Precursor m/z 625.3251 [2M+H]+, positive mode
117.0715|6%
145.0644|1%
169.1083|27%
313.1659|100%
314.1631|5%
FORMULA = C17H20N4O2
FRAGMENTS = 313.1659 C17H21N4O2+; 169.1083 C7H13N4O+; 117.0715 C9H9+
GROUPS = amide, benzene ring, piperidine
SMILES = O=C(C1Cc2ccccc2C1)N1CCCC(c2nc(=O)[nH][nH]2)C1
INSTRUMENT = Bruker timsTOF Pro 2
COLLISION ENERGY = 40 eV
CCS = 233.8
